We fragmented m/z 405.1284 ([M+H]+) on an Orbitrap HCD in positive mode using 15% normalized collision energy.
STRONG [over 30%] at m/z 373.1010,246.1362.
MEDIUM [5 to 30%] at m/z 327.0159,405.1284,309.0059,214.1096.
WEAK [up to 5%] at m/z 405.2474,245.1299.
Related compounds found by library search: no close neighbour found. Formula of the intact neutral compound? C20H21FN2O4S. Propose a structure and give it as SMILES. COCCCNC(=O)Cn1cc(S(=O)(=O)c2ccc(F)cc2)c2ccccc21.
